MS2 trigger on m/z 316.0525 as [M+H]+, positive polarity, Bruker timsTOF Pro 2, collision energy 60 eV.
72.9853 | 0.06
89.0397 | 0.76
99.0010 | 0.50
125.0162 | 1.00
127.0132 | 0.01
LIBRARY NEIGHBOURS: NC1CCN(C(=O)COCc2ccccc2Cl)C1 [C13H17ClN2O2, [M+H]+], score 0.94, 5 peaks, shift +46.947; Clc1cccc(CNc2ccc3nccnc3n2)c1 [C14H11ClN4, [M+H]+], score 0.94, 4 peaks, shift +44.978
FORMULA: C12H14ClN3O3S
RDBE: 7
NAME: 2-chloro-5-methyl-N-[5-(propan-2-yl)-1,3,4-oxadiazol-2-yl]benzene-1-sulfonamide
SMILES: Cc1ccc(Cl)c(S(=O)(=O)Nc2nnc(C(C)C)o2)c1
